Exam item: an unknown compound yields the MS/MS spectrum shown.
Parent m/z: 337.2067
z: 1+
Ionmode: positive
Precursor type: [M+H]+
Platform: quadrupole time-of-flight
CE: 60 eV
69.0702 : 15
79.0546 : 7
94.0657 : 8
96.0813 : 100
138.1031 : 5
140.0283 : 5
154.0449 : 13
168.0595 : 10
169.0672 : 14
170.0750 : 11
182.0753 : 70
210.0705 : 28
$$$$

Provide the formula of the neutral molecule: C17H28N4OS
Structural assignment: O=C(CSc1nnc2n1CCCCC2)NC1CCCCCCC1
